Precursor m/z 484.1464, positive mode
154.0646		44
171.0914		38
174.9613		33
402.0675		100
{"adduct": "[M+H]+", "neutral_mass": "483.1383", "formula": "C25H26ClN3O3S", "fragments": "402.0675 C19H17ClN3O3S+; 174.9613 C6H4ClO2S+; 171.0914 C11H11N2+", "smiles": "c1ccc2ccccc2c1C=NNC(=O)CN(C1CCCCC1)S(=O)(=O)c1ccc(Cl)cc1", "instrument": "Orbitrap ID-X", "collision_energy": "stepped or merged NCE 15/20/60"}
